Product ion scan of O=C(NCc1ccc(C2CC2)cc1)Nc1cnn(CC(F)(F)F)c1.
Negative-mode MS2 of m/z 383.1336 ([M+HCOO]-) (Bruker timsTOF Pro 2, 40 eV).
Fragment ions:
81.032 (21), 94.041 (14, C4H4N3-), 97.020 (24), 117.027 (22), 124.032 (12, C5H3FN3-), 144.038 (22, C5H4F2N3-), 144.082 (8, C10H10N-), 164.044 (100, C5H5F3N3-)
CCS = 197.1
